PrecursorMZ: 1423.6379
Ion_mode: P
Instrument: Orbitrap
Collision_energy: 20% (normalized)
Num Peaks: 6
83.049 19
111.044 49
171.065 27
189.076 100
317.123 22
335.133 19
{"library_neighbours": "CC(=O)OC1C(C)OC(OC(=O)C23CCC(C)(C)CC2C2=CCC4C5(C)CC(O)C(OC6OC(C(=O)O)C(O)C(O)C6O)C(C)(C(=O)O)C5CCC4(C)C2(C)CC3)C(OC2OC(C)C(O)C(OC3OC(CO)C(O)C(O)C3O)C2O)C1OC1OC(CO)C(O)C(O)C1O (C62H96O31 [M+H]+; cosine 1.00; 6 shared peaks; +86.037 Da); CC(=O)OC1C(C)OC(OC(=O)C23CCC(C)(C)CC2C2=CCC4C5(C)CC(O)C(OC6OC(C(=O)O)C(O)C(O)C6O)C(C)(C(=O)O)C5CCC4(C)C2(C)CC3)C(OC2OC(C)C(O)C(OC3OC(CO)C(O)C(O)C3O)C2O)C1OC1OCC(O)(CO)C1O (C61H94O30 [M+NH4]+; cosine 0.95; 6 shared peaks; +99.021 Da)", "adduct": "[M+H]+", "formula": "C66H102O33", "fragments": "189.076 C8H13O5+; 171.065 C8H11O4+; 83.049 C5H7O+", "np_class": "Terpenoids / Triterpenoids", "smiles": "CC(=O)OC1C(C)OC(OC(=O)C23CCC(C)(C)CC2C2=CCC4C5(C)CCC(OC6OC(C(=O)O)C(O)C(O)C6OC6OC(CO)C(O)C(O)C6O)C(C)(C=O)C5CCC4(C)C2(C)CC3O)C(OC2OC(C)C(OC3OCC(O)C(O)C3O)C(O)C2O)C1OC1OC(CO)C(O)C1O"}
